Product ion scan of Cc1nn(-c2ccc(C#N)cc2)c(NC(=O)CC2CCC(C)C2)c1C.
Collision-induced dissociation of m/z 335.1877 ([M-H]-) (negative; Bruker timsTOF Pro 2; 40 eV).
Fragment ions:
strong (>30%): 118.0300 211.0992 [C12H11N4-] 335.1891 [C20H23N4O-] 235.0991 [C14H11N4-]
medium (5-30%): 317.1778 [C20H21N4-] 117.0464 216.1507 [C13H18N3-] 223.0616 [C12H7N4O-]
Collision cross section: 189.8
